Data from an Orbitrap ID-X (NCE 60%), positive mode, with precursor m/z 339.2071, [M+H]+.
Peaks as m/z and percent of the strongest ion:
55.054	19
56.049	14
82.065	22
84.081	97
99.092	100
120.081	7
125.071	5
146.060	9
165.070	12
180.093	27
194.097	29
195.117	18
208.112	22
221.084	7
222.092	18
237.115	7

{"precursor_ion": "C21H27N2O2+", "diagnostic_ions": "84.081 = tetrahydropyridinium (piperidine type)", "formula": "C21H26N2O2", "smiles": "c1(C)cccc(C(O)(C(=O)NN2CCCCC2)c2cccc(C)c2)c1"}
